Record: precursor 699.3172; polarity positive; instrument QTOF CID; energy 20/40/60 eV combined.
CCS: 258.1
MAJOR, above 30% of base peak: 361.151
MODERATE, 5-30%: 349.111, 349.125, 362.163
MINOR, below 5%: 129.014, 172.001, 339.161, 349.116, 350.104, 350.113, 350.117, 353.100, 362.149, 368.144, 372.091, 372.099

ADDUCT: [2M+Na]+
FORMULA: C20H22N2O3
PRECURSOR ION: C40H44N4NaO6+
SMILES: Cc1cccc(C(=O)N2CCN(C(=O)c3cccc(O)c3)CC2)c1C
